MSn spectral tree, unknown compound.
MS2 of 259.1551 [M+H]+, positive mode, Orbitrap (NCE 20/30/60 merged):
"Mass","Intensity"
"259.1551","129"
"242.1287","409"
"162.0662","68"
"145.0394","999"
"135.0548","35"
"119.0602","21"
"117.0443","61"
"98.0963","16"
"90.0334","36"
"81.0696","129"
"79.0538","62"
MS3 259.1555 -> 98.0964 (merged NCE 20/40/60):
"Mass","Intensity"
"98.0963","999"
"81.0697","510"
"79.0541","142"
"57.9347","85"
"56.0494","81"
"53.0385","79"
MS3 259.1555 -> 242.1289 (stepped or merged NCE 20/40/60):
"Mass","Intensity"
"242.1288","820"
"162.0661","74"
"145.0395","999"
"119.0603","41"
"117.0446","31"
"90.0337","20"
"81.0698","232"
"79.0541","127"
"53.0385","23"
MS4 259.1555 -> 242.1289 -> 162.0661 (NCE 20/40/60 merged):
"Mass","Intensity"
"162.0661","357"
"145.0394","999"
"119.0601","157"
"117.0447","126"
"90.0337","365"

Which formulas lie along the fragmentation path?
C14H19N4O+ -(C8H7N3O)-> C6H12N+
C14H19N4O+ -(H3N)-> C14H16N3O+ -(C6H8)-> C8H8N3O+
{"formula": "C14H18N4O", "smiles": "NC1CCC(NC(=O)c2cnn3ccccc23)CC1"}
